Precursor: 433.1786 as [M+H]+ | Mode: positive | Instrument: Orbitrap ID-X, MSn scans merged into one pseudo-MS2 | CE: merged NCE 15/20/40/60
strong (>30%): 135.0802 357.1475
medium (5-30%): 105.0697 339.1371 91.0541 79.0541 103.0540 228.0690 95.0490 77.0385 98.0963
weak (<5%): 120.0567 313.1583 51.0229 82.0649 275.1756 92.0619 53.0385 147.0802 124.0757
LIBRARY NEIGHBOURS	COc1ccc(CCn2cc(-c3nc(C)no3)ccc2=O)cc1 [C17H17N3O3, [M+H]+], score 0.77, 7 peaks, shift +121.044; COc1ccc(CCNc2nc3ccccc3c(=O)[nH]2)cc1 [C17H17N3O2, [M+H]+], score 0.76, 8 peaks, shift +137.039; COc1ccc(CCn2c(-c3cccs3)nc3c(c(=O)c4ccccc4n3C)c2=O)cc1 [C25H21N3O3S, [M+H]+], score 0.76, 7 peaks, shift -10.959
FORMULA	C22H28N2O5S
RDBE	10
SMILES	COc1ccc(CCS(=O)(=O)NCC2CCN(C(=O)Oc3ccccc3)CC2)cc1
